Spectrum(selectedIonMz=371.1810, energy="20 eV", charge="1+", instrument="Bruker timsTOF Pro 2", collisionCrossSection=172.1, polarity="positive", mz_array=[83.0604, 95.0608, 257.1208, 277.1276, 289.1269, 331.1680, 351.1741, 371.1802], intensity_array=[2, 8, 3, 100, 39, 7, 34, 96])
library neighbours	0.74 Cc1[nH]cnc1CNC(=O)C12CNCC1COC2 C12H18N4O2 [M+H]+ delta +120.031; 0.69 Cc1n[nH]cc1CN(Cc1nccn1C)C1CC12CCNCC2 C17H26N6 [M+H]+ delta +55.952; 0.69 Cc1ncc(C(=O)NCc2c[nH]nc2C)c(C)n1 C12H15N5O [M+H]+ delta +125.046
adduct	[M+H]+
neutral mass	370.1729
formula	C16H21F3N6O
fragments	351.1741 C16H21F2N6O+; 331.1680 C16H20FN6O+; 289.1269 C12H16F3N4O+; 277.1276 C11H16F3N4O+; 95.0608 C5H7N2+
smiles	Cc1n[nH]cc1CNC(=O)N(C)CC1CCc2nc(C(F)(F)F)cn2C1
